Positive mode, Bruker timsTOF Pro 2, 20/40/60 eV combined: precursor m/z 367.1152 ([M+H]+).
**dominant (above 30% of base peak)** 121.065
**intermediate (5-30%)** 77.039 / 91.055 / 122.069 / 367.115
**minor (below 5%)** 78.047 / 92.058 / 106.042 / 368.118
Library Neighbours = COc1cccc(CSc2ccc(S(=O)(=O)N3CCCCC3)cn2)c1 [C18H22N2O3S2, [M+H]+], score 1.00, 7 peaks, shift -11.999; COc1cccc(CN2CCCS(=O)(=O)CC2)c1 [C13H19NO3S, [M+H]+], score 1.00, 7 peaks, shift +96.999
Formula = C17H22N2O3S2
Diagnostic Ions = 91.055 = benzyl/tropylium; 77.039 = phenyl
Smiles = CCN(CC)S(=O)(=O)c1ccc(SCc2cccc(OC)c2)nc1
